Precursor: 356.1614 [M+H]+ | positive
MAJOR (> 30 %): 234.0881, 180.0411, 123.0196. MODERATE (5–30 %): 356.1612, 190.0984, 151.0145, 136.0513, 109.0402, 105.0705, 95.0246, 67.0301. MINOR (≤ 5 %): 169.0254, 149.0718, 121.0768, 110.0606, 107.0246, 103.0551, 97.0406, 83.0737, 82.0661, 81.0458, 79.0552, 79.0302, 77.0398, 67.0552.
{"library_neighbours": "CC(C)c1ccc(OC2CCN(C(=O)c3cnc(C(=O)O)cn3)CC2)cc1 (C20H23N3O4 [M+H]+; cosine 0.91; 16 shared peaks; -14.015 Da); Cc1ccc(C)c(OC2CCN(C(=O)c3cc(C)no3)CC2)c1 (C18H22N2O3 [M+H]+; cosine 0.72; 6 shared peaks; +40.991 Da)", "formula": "C19H21N3O4", "smiles": "O=C(O)c1cnc(C(=O)N2CCC(OCCc3ccccc3)CC2)cn1", "instrument": "Bruker timsTOF Pro 2", "collision_energy": "20/40/60 eV combined", "ccs": "181.7"}
